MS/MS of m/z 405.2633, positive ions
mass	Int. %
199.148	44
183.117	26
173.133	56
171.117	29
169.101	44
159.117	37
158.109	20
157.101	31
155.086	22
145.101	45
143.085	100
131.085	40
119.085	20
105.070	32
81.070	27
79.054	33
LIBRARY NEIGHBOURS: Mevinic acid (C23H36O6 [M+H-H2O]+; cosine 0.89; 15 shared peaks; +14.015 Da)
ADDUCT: [M+H]+
NEUTRAL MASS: 404.2563
FORMULA: C24H36O5
PRECURSOR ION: C24H37O5+
FRAGMENTS: 173.133 C13H17+; 145.101 C11H13+; 143.085 C11H11+
NP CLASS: Polyketides / Cyclic polyketides / Monacolins and Monacolin derivatives
GROUPS: ester, lactone, alcohol
SMILES: CCC(C)C(=O)OC1CC(C)C=C2C=CC(C)C(CCC3CC(O)CC(=O)O3)C21
NAME: lovastatin
INSTRUMENT: Orbitrap ID-X
COLLISION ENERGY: 60% (normalized)
